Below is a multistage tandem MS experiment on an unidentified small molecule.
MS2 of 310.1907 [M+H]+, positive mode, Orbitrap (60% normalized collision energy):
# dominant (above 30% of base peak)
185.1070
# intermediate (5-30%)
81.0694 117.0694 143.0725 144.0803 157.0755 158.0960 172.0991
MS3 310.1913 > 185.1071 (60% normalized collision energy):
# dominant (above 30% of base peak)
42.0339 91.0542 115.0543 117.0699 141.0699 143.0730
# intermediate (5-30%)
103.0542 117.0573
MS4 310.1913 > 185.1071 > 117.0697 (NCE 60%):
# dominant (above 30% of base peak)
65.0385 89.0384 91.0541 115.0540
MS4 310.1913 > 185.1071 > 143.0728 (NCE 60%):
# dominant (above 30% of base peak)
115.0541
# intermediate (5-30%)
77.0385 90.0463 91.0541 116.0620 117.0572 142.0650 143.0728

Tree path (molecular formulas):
C19H24N3O+ -(C7H11NO)-> C12H13N2+ -(C2H4N)-> C10H9N+
formula: C19H23N3O
name: N-{2-[4-(1-methyl-1H-pyrazol-5-yl)phenyl]ethyl}cyclohex-3-ene-1-carboxamide
smiles: Cn1nccc1-c1ccc(CCNC(=O)C2CC=CCC2)cc1
